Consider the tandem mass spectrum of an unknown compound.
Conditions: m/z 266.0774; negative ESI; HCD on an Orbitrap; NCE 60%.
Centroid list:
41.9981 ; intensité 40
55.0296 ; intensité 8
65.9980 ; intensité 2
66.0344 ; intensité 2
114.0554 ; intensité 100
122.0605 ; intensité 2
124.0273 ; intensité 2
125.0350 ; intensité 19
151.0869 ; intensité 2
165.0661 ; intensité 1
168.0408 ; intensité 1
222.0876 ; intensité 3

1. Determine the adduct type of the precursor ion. [M-H]-
2. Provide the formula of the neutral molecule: C11H13N3O5
3. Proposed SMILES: Cn1c(=O)[nH]cc(C(=O)N2CCCC2C(=O)O)c1=O
